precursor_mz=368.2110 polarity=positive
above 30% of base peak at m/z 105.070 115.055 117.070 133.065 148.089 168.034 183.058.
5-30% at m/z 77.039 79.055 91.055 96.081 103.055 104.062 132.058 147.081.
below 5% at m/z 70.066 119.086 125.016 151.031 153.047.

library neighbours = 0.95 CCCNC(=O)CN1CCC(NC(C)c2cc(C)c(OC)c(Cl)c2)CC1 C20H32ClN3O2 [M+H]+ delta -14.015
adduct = [M+H]+
candidate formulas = C16H31ClFN3O3 (-0.2 ppm), C19H30ClN3O2 (+2.9 ppm), C24H30ClN (-8.0 ppm); 36 CHNOPSFCl formulas within 10 ppm
formula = C19H30ClN3O2
fragments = 183.058 C10H12ClO+, 147.081 C10H11O+, 133.065 C9H9O+, 117.070 C9H9+, 115.055 C9H7+, 105.070 C8H9+, 103.055 C8H7+, 91.055 C7H7+
diagnostic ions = 91.055 = benzyl/tropylium, 77.039 = phenyl
smiles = COc1c(C)cc(C(C)NC2CCN(CC(=O)N(C)C)CC2)cc1Cl
instrument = Bruker timsTOF Pro 2
collision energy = 60 eV
ccs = 190.2
